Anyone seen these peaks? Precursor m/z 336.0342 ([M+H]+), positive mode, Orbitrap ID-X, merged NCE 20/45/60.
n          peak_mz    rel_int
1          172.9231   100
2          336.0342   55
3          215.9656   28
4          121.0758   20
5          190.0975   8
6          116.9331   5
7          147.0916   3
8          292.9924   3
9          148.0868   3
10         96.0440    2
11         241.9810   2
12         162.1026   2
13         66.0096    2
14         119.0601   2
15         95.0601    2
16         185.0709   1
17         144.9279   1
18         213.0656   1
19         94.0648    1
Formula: C14H14BrN3O2
Smiles: O=C(c1ccc(Br)o1)N1CCN(c2ccccn2)CC1
Name: 1-(5-bromo-2-furoyl)-4-(2-pyridinyl)piperazine
